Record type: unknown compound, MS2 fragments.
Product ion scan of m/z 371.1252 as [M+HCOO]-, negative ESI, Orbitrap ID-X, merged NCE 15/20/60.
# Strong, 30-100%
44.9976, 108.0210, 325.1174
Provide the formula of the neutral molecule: C18H18N2O4. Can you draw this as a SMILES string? COc1ccccc1OCC(=O)N1c2ccccc2CC1C(N)=O.
